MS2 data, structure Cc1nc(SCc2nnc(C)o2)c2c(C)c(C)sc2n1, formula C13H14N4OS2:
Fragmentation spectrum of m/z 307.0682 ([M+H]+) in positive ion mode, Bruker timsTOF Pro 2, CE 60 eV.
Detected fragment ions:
strong (>30%): 136.0222 153.9786 167.9945 169.0020 177.0488
medium (5-30%): 92.0496 109.0110 135.0144 150.0376 209.0210
Collision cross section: 168.7
